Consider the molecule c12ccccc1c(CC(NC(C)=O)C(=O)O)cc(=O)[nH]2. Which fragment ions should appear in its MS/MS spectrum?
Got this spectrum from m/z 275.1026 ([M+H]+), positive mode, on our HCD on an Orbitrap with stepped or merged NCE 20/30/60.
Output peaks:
+++ [>30%]: 170.0601, 216.0655. ++ [5-30%]: 142.0652, 154.0651, 160.0757, 180.0446, 198.0551, 233.0919, 275.1024. + [<5%]: 115.0542, 152.0495, 159.0678.
